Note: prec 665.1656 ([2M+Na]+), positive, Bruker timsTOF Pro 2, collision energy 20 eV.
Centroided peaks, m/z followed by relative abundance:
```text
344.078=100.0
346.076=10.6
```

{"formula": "C15H16ClN3O3"}
